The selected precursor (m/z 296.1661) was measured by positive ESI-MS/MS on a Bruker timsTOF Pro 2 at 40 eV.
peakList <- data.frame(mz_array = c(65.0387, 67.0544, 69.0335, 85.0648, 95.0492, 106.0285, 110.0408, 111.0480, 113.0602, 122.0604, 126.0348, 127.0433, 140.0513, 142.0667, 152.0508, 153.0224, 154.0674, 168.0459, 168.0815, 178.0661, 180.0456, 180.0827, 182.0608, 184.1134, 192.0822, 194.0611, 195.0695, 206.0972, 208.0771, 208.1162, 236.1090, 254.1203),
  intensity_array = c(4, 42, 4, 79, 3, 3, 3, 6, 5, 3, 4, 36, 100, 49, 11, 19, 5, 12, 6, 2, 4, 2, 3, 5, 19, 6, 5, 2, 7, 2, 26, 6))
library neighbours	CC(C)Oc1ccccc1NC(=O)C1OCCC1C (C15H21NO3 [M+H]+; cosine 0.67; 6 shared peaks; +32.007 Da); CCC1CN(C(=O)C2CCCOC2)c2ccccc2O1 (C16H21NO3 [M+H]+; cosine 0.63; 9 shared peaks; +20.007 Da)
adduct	[M+H]+
formula	C16H22FNO3
rdbe	6
smiles	COc1ccc(N(C(=O)C2CCOCC2)C(C)C)cc1F
